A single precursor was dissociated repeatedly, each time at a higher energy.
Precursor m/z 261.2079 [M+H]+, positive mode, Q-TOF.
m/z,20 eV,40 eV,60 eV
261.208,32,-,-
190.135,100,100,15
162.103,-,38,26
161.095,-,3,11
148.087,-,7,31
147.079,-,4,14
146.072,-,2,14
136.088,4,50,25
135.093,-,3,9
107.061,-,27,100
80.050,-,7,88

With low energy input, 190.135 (C11H16N3+) is the prominent product ion; with high energy input, 107.061 (C6H7N2+) is.
Fragments	190.135 C11H16N3+; 162.103 C9H12N3+; 161.095 C9H11N3+; 148.087 C8H10N3+; 147.079 C8H9N3+; 146.072 C8H8N3+; 136.088 C7H10N3+; 107.061 C6H7N2+
Formula	C15H24N4
Smiles	c1(C)cnc(C)c(N2CCCC(N3CCCC3)C2)n1
